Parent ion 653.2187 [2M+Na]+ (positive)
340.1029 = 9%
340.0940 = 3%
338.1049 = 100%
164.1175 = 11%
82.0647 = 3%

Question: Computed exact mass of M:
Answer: 315.1154
Question: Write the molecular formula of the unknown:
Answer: C15H17N5OS
Question: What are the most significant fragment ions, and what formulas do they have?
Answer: 338.1049 C15H17N5NaOS+, 164.1175 C9H14N3+
Question: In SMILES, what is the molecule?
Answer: Cc1cnn(C2CN(C(C)c3nnc(-c4cccs4)o3)C2)c1
Question: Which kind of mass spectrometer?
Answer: Bruker timsTOF Pro 2
Question: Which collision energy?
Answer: 20/40/60 eV combined
Question: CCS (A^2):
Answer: 249.2
